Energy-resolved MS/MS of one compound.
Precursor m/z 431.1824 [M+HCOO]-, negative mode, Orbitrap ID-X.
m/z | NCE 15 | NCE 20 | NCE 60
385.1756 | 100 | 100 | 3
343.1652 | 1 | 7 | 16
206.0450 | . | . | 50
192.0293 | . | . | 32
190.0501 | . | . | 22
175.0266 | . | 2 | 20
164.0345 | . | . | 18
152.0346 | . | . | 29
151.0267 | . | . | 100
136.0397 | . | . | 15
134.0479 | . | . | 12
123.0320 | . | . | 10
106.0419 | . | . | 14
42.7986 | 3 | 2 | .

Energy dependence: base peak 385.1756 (C21H25N2O5-) at low CE -> 151.0267 (C7H5NO3-) at high CE.
Formula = C21H26N2O5
Class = Benzoxazines / Benzoxazinones
Smiles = COc1ccc(CC(C)(C)NCC(O)c2cc(O)cc3c2OCC(=O)N3)cc1
Name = Olodaterol
